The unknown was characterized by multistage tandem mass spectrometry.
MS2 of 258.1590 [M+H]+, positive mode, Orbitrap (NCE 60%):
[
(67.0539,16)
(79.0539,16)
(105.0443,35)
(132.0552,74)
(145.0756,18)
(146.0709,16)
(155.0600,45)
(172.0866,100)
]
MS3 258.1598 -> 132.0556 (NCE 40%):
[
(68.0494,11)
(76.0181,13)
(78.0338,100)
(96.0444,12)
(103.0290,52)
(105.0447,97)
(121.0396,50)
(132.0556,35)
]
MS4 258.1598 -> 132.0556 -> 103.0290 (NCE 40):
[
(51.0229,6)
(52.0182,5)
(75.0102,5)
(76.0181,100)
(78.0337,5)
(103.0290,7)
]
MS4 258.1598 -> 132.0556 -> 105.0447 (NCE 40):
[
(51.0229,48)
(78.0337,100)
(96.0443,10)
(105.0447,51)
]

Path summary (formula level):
C15H20N3O+ -(C8H14O)-> C7H6N3+ -(CH3N)-> C6H3N2+
C15H20N3O+ -(C8H14O)-> C7H6N3+ -(CHN)-> C6H5N2+
Formula: C15H19N3O
Smiles: N#Cc1cccnc1N1CCCC1C1CCCOC1
